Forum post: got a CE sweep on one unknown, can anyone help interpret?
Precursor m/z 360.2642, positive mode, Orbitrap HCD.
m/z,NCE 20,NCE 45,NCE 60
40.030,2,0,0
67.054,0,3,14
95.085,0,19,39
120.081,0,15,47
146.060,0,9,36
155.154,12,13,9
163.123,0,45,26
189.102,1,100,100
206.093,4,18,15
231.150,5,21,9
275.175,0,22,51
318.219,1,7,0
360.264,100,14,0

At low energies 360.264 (C21H34N3O2+) dominates the spectrum; 189.102 (C11H13N2O+) does so at high energies.
Question: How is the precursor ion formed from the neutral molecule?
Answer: [M+H]+
Question: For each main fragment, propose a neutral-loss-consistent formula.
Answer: 275.175 C16H23N2O2+; 231.150 C14H19N2O+; 189.102 C11H13N2O+; 163.123 C10H15N2+; 146.060 C9H8NO+; 120.081 C8H10N+; 95.085 C7H11+; 67.054 C5H7+
Question: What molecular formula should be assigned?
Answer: C21H33N3O2
Question: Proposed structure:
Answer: CC(C)N1CCN(c2ccc(C(=O)NCC3CCCCC3O)cc2)CC1
